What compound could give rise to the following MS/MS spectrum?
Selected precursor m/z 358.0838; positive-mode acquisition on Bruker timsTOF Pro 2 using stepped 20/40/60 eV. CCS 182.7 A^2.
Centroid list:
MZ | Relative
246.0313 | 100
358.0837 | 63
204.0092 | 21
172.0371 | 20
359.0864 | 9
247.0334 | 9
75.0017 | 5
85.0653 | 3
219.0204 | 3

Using [M+H]+, the arithmetic 358.0838 - 1.0073 gives 357.0765 Da for M.
Mass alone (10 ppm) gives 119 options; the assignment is C15H14F3N3O2S, error +1.8 ppm, RDBE 9.
Fragment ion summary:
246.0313 C9H7F3N3S+, loss of C6H8O2
85.0653 C5H9O+, loss of C10H6F3N3OS
These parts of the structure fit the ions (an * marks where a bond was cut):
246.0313 *Nc1nc(-c2cccc(C(F)(F)F)c2)ns1
85.0653 *C1CCOCC1
In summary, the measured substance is O=C(Nc1nc(-c2cccc(C(F)(F)F)c2)ns1)C1CCOCC1, of composition C15H14F3N3O2S.
